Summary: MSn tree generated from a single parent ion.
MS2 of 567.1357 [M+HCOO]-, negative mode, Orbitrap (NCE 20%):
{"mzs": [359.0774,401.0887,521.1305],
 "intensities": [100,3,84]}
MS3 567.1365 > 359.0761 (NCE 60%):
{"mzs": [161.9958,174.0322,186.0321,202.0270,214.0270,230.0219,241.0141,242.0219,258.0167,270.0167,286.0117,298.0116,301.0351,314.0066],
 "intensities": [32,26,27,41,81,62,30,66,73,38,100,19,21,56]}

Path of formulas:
C25H27O15- -(C7H12O7)-> C18H15O8-
1. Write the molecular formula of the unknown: C24H26O13
2. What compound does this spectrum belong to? Iridin
3. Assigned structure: COc1cc(-c2coc3cc(OC4OC(CO)C(O)C(O)C4O)c(OC)c(O)c3c2=O)cc(O)c1OC
